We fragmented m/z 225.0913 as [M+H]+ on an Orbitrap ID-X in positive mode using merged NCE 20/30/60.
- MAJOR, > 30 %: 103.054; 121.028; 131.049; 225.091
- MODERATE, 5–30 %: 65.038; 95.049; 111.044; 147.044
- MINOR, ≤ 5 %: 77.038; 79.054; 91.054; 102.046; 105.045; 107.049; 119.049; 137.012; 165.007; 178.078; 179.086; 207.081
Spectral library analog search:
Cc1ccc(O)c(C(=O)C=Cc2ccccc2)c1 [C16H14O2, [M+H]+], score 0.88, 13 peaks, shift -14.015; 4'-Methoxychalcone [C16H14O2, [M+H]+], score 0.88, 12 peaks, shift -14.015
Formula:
C15H12O2
Enter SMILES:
O=C(C=Cc1ccccc1)c1ccc(O)cc1
Putative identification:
4'-Hydroxychalcone
